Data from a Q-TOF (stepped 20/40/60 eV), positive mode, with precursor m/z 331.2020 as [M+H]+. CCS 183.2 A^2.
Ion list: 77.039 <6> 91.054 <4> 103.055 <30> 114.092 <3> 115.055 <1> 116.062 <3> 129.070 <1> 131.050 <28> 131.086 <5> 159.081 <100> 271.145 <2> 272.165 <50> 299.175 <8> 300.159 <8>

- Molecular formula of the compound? C19H26N2O3
- Annotated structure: CNC(=O)C1(COC)CCCN1C(=O)c1cccc(C2CCC2)c1
